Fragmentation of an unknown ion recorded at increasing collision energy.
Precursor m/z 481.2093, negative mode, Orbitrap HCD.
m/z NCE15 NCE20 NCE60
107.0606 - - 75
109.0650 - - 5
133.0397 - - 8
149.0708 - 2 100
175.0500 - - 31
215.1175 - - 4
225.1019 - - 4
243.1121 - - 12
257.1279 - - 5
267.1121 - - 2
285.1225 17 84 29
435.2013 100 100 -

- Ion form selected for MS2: [M+HCOO]-
- Neutral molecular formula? C24H28N4O4
- Canonical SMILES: CC(=O)Nc1cccc(NC(=O)C2CCC(C(=O)Nc3cccc(NC(C)=O)c3)CC2)c1
